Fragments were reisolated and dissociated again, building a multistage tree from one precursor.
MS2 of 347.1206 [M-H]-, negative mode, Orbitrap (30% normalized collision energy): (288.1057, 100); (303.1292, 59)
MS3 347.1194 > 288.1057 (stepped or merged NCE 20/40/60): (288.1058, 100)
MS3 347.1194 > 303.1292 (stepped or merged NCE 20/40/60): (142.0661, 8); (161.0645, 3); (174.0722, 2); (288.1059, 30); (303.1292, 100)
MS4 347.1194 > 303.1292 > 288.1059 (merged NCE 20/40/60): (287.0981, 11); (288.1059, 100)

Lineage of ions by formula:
C21H16FN2O2- -(C2H3O2)-> C19H13FN2-
C21H16FN2O2- -(CO2)-> C20H16FN2- -(CH3)-> C19H13FN2-
formula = C21H17FN2O2
smiles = Cc1c(Cc2ccc3ccccc3n2)c2cc(F)ccc2n1CC(=O)O
